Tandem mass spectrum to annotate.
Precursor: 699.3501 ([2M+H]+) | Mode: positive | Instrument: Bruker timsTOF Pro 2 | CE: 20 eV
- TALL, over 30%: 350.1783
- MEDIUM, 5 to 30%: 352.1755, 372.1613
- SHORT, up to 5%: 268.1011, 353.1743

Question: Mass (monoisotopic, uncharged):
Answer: 349.1712
Question: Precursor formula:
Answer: C38H55N2O6S2+
Question: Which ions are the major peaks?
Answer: 350.1783 C19H28NO3S+
Question: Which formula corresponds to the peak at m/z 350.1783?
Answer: C19H28NO3S+
Question: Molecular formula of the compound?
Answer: C19H27NO3S
Question: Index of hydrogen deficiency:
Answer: 7
Question: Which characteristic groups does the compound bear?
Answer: amide, benzene ring
Question: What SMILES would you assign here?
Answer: O=C(COCC1CC1)Nc1cccc(CS(=O)C2CCCCC2)c1
